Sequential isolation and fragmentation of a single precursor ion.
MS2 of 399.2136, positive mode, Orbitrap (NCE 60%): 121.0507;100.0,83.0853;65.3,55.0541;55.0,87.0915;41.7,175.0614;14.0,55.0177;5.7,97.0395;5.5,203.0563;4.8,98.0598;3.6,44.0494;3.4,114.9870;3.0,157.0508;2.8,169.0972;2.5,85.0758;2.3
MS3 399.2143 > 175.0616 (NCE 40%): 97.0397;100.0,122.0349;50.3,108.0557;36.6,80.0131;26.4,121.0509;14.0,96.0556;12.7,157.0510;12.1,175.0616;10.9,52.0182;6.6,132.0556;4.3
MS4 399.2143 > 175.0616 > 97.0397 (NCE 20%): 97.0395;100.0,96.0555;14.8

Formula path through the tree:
C20H27N6O3+ -(C12H20N2O2)-> C8H7N4O+ -(C4H2N2)-> C4H5N2O+
ADDUCT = [M+H]+
FORMULA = C20H26N6O3
SMILES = O=C(C1CCCCC1)N1CCN(C(=O)CCc2nc(-c3ncccn3)no2)CC1
